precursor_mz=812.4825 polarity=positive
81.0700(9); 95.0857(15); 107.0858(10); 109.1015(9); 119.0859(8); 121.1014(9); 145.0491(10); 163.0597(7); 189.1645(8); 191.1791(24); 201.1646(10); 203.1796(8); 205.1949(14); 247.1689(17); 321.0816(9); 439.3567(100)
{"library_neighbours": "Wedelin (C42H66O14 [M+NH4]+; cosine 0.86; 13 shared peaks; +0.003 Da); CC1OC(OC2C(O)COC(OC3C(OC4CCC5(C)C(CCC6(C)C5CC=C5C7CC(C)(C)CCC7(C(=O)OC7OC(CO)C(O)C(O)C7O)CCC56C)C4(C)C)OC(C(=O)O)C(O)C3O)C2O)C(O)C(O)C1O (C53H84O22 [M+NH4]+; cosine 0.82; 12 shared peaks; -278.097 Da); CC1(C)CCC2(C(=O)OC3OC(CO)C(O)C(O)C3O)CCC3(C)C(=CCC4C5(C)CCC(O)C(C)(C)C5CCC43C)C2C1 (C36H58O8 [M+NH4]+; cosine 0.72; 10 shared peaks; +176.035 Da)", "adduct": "[M+NH4]+", "formula": "C42H66O14", "fragments": "439.3567 C30H47O2+; 247.1689 C16H23O2+; 205.1949 C15H25+; 191.1791 C14H23+; 95.0857 C7H11+", "class": "Lipids and lipid-like molecules / Prenol lipids", "groups": "carboxylic acid; alcohol; glycoside", "smiles": "OC1C(CO)OC(OC2C(OC3CCC4(C)C(CCC5(C)C4CC=C4C6CC(C)(C)CCC6(C(=O)O)CCC45C)C3(C)C)OC(C(=O)O)C(O)C2O)C(O)C1O", "name": "Zingibroside R1", "main_family": "Araliaceae", "instrument": "Orbitrap ID-X", "collision_energy": "merged NCE 15/20/60"}
